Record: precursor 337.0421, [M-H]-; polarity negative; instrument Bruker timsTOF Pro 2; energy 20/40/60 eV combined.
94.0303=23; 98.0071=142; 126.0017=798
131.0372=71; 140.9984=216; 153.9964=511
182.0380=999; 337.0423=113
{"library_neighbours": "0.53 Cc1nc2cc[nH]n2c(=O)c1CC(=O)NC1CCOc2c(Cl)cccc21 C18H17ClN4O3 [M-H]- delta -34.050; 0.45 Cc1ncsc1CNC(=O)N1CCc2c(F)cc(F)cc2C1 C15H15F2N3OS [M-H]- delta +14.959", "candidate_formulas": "C15H15ClN2O3S (+0.5 ppm), C12H15FO8S (+6.5 ppm), C11H17Cl2N4O2P (+8.2 ppm); 121 CHNOPSFCl formulas within 10 ppm", "formula": "C15H15ClN2O3S", "smiles": "Cc1csc(=O)n1CC(=O)N1CC(C)Oc2c(Cl)cccc21"}
